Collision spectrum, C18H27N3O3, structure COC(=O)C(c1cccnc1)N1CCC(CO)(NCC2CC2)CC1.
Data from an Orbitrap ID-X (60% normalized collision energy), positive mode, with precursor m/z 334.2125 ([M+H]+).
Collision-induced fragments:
122.060[100] C7H8NO+, 135.031[45] C7H5NO2+, 110.060[26] C6H8NO+, 119.060[19] C7H7N2+, 120.044[17] C7H6NO+, 150.055[16] C8H8NO2+, 151.087[13] C8H11N2O+, 82.065[13] C5H8N+, 94.065[13] C6H8N+, 92.049[10] C6H6N+, 203.118[8] C12H15N2O+, 45.033[7] C2H5O+, 93.057[7] C6H7N+, 55.054[7] C4H7+, 67.054[7] C5H7+, 83.049[7] C5H7O+
